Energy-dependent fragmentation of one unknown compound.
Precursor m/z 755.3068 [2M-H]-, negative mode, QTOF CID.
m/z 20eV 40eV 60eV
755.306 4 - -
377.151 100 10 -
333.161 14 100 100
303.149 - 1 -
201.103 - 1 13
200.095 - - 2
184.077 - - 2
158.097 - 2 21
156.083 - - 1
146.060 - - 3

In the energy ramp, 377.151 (C22H21N2O4-) starts as the base peak and 333.161 (C21H21N2O2-) ends as it.
fragments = 377.151 C22H21N2O4-, 333.161 C21H21N2O2-, 201.103 C12H13N2O-, 158.097 C11H12N-
formula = C22H22N2O4
smiles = CCc1cccc2c(CC(=O)NC(C(=O)O)c3ccc4c(c3)CCO4)c[nH]c12
name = 2-(2,3-dihydro-1-benzofuran-5-yl)-2-[2-(7-ethyl-1H-indol-3-yl)acetamido]acetic acid
